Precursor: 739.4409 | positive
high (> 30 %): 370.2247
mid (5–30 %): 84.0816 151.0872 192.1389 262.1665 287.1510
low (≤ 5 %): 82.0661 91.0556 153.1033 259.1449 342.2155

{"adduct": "[2M+H]+", "formula": "C20H27N5O2", "groups": "amide, secondary amine, benzene ring, piperidine", "smiles": "O=C(c1cn(C2CCNCC2)nn1)N1CCC(OCc2ccccc2)CC1", "name": "4-(benzyloxy)-1-[1-(piperidin-4-yl)-1H-1,2,3-triazole-4-carbonyl]piperidine", "instrument": "Bruker timsTOF Pro 2", "collision_energy": "40 eV", "ccs": "290.1"}
